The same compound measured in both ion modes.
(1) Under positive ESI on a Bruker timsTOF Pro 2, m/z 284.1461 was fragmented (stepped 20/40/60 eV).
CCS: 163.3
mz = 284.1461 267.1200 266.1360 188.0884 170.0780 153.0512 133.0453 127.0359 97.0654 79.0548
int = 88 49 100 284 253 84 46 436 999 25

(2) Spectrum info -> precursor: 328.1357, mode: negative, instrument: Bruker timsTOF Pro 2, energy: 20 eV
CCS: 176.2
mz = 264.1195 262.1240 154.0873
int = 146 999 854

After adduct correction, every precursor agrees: 283.1388 from 284.1461 as [M+H]+, 283.1375 from 328.1357 as [M+HCOO]-.
State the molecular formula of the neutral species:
C15H19F2NO2
Label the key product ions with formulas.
from the [M+H]+ precursor, 266.1360 C15H18F2NO+, 188.0884 C9H12F2NO+, 170.0780 C9H10F2N+, 127.0359 C7H5F2+, 97.0654 C6H9O+
Structural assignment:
CC1(C)CC1C(=O)NCC(O)Cc1ccc(F)cc1F
